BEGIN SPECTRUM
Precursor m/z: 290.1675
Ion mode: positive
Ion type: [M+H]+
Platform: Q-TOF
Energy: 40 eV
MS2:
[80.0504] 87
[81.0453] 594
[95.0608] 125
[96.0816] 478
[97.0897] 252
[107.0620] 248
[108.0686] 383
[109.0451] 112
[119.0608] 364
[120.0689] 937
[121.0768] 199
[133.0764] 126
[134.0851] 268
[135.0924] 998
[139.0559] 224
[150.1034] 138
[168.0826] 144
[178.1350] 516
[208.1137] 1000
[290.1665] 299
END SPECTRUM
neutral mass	289.1590
fragments	208.1137 C12H15FNO+; 119.0608 C7H7N2+; 108.0686 C6H8N2+; 96.0816 C6H10N+; 81.0453 C4H5N2+
diagnostic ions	109.0451 = fluorobenzyl
formula	C16H20FN3O
rdbe	8
smiles	c1cc(C2CCCN(CCOc3cccc(F)c3)C2)[nH]n1
